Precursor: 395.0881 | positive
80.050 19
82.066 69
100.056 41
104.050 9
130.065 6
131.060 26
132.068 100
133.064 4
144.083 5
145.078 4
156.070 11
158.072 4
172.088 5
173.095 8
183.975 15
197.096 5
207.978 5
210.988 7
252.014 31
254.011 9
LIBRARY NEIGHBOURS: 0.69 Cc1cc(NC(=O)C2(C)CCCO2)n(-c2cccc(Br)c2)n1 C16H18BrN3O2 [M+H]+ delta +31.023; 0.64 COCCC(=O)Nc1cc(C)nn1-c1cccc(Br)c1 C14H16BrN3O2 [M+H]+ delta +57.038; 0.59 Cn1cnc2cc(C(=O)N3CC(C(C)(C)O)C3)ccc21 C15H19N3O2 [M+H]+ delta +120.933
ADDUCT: [M+H]+
FORMULA: C17H20BrFN4O
SMILES: Cc1cc(NC(=O)CC2CCNCC2F)n(-c2cccc(Br)c2)n1
INSTRUMENT: Bruker timsTOF Pro 2
COLLISION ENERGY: 60 eV
CCS: 183.4
